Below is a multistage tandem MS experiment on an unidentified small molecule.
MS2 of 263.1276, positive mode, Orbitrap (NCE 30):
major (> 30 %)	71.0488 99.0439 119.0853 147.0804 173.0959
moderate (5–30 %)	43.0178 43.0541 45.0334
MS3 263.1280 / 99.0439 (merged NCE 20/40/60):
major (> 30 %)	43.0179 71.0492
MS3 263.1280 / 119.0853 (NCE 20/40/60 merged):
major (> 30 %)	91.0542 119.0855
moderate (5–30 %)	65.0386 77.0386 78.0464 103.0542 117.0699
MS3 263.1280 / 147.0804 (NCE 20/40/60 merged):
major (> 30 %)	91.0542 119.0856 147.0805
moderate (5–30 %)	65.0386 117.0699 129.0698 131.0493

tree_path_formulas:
C15H19O4+, minus C10H12O2 gives C5H7O2+
C15H19O4+, minus C6H8O4 gives C9H11+
C15H19O4+, minus C5H8O3 gives C10H11O+
Adduct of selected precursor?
[M+H-H2O]+
Proposed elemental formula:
C15H20O5
What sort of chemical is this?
Lipids and lipid-like molecules > Prenol lipids > Sesquiterpenoids
Annotated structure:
C=C(CO)C12OC1C1(C)C(=CC2=O)C(O)C(O)CC1C
